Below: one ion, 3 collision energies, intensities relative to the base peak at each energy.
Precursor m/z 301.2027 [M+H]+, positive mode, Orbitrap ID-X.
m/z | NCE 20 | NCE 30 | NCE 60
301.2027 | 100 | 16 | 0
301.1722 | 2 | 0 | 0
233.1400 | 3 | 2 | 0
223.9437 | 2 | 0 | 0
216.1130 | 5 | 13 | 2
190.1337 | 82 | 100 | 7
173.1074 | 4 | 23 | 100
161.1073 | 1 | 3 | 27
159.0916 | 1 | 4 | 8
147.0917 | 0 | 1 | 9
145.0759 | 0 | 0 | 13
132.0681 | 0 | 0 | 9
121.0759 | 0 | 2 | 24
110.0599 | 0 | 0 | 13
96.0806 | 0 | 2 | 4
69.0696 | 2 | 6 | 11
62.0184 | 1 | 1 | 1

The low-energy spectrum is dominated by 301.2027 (C17H25N4O+), the high-energy spectrum by 173.1074 (C11H13N2+).
{"formula": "C17H24N4O", "smiles": "CC(NC(=O)N1Cc2cccnc2N2CCCC2C1)C1CC1"}
